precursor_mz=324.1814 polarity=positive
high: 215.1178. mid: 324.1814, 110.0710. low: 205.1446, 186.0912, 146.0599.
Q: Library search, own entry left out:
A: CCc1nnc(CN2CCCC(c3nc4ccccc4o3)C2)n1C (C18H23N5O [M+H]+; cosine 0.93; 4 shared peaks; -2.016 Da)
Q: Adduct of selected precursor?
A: [M+H]+
Q: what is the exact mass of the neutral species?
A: 323.1746
Q: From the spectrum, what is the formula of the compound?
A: C18H21N5O
Q: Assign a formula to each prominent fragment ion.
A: 215.1178 C13H15N2O+; 110.0710 C5H8N3+
Q: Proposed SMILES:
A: c1ccc2oc(C3CCCN(Cc4nnc5n4CCC5)C3)nc2c1
Q: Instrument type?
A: Orbitrap ID-X
Q: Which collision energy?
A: NCE 30
